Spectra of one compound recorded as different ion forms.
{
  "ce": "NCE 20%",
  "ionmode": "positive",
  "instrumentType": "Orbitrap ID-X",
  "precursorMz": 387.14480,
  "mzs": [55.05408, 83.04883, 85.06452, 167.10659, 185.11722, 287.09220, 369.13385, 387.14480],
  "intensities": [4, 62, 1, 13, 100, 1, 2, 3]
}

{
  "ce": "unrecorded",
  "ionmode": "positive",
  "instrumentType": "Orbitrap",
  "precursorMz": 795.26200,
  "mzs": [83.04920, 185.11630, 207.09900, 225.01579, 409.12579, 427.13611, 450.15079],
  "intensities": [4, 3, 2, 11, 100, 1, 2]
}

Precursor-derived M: 386.1375 from 387.14480 as [M+H]+, 386.1364 from 795.26200 as [2M+Na]+.
{"formula": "C21H22O7", "fragments": "from the [2M+Na]+ precursor, 409.12579 C21H22NaO7+, 225.01579 C11H6NaO4+, 83.04920 C5H7O+", "class": "Furanocoumarins", "smiles": "CC=C(C)C(=O)OC(COc1c2ccoc2cc2oc(=O)ccc12)C(C)(C)O", "name": "Ostruthol"}
